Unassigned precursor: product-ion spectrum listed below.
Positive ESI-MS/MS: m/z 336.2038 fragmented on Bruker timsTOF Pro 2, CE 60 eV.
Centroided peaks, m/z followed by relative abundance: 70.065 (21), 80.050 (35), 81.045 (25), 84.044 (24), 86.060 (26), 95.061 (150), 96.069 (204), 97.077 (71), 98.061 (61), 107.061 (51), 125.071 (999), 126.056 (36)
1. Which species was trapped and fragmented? [M+H]+
2. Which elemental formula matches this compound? C16H25N5O3
3. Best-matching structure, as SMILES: COCc1cc(CNCC2OCCN(C)C2c2ccnn2C)no1
